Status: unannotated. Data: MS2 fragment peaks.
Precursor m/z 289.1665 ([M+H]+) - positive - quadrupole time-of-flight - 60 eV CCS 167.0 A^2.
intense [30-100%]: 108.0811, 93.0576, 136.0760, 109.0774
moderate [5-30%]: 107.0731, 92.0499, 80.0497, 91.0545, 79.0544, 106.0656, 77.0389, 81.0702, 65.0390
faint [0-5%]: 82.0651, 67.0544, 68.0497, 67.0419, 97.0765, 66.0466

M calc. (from [M+H]+): 289.1665 - 1.0073 = 288.1592 Da
Taking C15H20N4O2 from the 15 candidates at 10 ppm (+2.1 ppm error, RDBE 8).
Assign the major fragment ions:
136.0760 C8H10NO+, loss of C7H11N3O
109.0774 C6H9N2+, loss of C9H12N2O2
108.0811 C7H10N+, loss of C8H11N3O2
107.0731 C7H9N+, loss of C8H12N3O2
93.0576 C6H7N+, loss of C9H14N3O2
Each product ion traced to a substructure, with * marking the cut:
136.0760 *Cc1c(C)cc(C)[nH]c1=O
109.0774 *Cn1nc(C)cc1C
The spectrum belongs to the C15H20N4O2 compound Cc1cc(C)n(CC(=O)NCc2c(C)cc(C)[nH]c2=O)n1.
